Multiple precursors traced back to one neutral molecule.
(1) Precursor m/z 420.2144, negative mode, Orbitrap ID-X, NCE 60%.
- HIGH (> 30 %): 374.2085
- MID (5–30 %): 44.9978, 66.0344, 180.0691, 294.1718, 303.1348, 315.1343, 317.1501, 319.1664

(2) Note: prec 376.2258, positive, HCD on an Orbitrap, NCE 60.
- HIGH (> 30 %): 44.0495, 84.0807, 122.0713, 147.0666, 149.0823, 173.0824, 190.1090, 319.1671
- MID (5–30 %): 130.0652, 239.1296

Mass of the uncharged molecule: 375.2162 from 420.2144 as [M+HCOO]-; 375.2185 from 376.2258 as [M+H]+.
- Provide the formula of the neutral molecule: C21H25N7
- Can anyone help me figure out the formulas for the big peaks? from the [M+HCOO]- precursor, 374.2085 C21H24N7-, 319.1664 C18H19N6-, 315.1343 C18H15N6-, 303.1348 C17H15N6-, 66.0344 C4H4N-
- Class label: Piperazines
- Canonical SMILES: Cc1cc(Nc2cc(N3CCN(C)CC3)nc(C=Cc3ccccc3)n2)n[nH]1
